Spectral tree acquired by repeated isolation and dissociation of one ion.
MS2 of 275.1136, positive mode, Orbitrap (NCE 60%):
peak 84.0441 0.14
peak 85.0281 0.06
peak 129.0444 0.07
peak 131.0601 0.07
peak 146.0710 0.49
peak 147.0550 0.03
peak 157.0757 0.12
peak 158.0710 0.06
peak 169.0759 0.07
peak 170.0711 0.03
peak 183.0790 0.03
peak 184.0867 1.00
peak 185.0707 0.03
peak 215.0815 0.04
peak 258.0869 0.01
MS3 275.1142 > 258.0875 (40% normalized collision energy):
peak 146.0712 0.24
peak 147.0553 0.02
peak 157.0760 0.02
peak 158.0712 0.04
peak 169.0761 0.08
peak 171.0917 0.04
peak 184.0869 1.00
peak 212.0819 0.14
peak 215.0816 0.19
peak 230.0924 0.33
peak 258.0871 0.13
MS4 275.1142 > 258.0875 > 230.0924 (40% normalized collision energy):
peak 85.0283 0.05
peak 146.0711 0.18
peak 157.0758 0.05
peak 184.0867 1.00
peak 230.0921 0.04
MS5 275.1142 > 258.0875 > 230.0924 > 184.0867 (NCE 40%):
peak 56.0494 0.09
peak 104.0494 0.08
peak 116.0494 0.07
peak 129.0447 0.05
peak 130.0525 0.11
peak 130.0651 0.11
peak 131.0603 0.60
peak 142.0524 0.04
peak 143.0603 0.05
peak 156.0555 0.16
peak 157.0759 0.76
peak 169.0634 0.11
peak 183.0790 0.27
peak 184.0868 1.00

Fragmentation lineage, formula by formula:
C13H15N4O3+ -(H3N)-> C13H12N3O3+ -(CO)-> C12H12N3O2+ -(CH2O2)-> C11H10N3+
{"adduct": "[M+H]+", "formula": "C13H14N4O3", "smiles": "NC(=O)CCC(Nc1ncnc2ccccc12)C(=O)O"}
